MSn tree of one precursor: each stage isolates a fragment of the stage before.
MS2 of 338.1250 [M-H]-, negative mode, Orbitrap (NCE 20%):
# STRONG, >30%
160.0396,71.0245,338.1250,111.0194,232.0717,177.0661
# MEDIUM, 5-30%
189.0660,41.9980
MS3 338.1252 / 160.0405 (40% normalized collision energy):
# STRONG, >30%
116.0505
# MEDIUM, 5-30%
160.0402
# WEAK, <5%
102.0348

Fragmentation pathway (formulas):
C17H16N5O3-, minus C8H10N4O gives C9H6NO2-
FORMULA: C17H17N5O3
SMILES: Cn1cccc1-c1noc(CNC(=O)CNC(=O)c2ccccc2)n1
